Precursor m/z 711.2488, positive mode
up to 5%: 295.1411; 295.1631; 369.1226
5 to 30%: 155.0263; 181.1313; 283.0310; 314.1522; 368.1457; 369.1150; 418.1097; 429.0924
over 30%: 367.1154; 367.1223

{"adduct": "[2M+Na]+", "formula": "C17H20N4O2S", "smiles": "Cc1csc(CNC(=O)N(Cc2ccc(C(N)=O)cc2)C2CC2)n1", "name": "4-[(1-cyclopropyl{[(4-methyl-1,3-thiazol-2-yl)methyl]carbamoyl}amino)methyl]benzamide", "instrument": "Bruker timsTOF Pro 2", "collision_energy": "stepped 20/40/60 eV", "ccs": "249.4"}
